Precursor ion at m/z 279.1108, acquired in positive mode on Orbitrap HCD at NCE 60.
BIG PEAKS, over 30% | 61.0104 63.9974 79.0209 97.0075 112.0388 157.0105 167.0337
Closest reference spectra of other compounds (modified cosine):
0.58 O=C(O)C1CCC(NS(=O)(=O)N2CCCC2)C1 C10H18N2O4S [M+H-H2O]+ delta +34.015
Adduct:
[M+Na]+
Elemental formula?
C15H16N2O2
Annotate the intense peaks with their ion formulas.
167.0337 C9H6NNaO+; 112.0388 C5H6NO2+
Compound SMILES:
CC1CN(C(=O)COc2cccc3cccnc23)C1
